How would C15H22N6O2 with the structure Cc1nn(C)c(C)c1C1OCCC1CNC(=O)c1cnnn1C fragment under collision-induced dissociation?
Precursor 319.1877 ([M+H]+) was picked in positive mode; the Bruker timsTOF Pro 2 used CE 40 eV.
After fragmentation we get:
m/z | norm. int.
82.029 | 100
111.092 | 81
83.049 | 77
181.134 | 65
123.092 | 31
151.124 | 30
139.062 | 28
165.139 | 20
163.124 | 18
193.134 | 13
110.035 | 10
149.107 | 9
109.076 | 8
135.092 | 8
139.087 | 7
150.115 | 7
236.139 | 6
137.072 | 6
147.092 | 5
126.055 | 5
